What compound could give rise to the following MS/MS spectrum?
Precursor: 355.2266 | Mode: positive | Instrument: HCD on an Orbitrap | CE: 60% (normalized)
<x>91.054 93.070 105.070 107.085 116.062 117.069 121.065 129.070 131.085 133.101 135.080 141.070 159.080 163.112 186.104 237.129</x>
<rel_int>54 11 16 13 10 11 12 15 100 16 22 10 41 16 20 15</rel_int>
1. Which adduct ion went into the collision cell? [M+H]+
2. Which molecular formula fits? C23H30O3
3. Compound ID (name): etretinate
4. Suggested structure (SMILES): C(=Cc1c(C)cc(OC)c(C)c1C)C(C)=CC=CC(C)=CC(=O)OCC
